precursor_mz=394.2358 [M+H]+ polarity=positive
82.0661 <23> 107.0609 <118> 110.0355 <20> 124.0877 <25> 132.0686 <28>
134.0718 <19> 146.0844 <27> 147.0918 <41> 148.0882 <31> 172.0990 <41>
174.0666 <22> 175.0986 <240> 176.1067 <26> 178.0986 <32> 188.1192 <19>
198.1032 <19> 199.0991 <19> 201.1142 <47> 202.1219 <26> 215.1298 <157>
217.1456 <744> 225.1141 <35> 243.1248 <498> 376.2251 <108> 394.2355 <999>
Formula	C21H27N7O
Neutral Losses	H2O (water) to 376.2251
Smiles	Cc1cc(C)nc(-n2cc(C(=O)Nc3cc(C4CCCC4)[nH]n3)c(C(C)C)n2)n1
Instrument	Bruker timsTOF Pro 2
Collision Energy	stepped 20/40/60 eV
Ccs	213.1
